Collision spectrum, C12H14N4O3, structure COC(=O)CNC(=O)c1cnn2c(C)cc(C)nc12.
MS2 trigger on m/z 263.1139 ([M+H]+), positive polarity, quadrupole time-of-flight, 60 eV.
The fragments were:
65.0391:16 67.0294:19 78.0340:55 80.0495:18 92.0495:35 105.0446:12 107.0607:18 119.0601:52 130.0403:31 131.0479:16 146.0717:79 174.0658:100
